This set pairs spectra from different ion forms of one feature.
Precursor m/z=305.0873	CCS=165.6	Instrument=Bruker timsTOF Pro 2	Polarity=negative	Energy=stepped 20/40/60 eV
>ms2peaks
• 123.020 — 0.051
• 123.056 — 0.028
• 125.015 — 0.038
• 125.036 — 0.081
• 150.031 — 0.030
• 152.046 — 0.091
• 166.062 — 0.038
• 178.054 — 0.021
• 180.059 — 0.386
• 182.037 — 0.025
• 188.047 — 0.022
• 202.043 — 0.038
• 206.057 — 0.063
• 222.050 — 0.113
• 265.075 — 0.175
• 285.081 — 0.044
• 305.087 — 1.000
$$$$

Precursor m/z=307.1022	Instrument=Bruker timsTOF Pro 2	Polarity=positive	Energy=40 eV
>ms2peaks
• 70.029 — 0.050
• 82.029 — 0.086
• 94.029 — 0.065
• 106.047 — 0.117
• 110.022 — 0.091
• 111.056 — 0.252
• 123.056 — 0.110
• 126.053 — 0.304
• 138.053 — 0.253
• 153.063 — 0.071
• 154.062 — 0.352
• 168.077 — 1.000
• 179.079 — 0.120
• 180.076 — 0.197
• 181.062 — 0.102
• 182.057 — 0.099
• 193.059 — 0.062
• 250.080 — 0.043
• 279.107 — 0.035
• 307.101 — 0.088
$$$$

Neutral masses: 306.0946 from 305.0873 as [M-H]-; 306.0949 from 307.1022 as [M+H]+.
Which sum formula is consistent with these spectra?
C11H13F3N4O3
Major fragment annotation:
from the [M-H]- precursor, 265.075 C11H10FN4O3-, 206.057 C9H8N3O3-, 152.046 C6H6N3O2-, 125.036 C5H5N2O2-, 123.020 C5H3N2O2-
Structure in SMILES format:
Cn1c(=O)cc(N2CCN(CC(F)(F)F)C(=O)C2)[nH]c1=O
Name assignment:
3-methyl-6-[3-oxo-4-(2,2,2-trifluoroethyl)piperazin-1-yl]-1,2,3,4-tetrahydropyrimidine-2,4-dione
